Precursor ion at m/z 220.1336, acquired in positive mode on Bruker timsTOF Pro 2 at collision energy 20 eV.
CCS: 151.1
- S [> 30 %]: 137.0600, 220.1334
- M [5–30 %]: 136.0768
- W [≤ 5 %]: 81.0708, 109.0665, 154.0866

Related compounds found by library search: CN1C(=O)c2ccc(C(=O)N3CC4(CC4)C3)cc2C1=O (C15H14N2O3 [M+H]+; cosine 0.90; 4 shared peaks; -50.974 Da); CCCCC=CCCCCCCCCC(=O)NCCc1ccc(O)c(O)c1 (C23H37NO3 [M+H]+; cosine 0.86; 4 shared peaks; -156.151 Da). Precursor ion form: [M+H-CH3OH]+. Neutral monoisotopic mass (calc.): 251.1521. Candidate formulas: C14H21NO3 (+1.6 ppm), C12H23F2NS (+2.4 ppm), C11H22FNO4 (-3.0 ppm), C8H22N5O2P (+5.7 ppm), C12H18FN5 (-8.3 ppm); 8 CHNOPSFCl formulas within 10 ppm. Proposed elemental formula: C14H21NO3. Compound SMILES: COCC(NC(=O)c1occc1C(C)C)C1CC1.
